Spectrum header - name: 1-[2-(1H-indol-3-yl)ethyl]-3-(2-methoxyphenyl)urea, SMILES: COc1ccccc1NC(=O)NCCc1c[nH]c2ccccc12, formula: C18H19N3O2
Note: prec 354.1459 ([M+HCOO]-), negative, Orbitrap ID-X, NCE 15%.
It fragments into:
# intense, above 30% of base peak
44.998 / 308.139 [C18H18N3O2-]
# moderate, 5-30%
159.092
# faint, below 5%
185.071
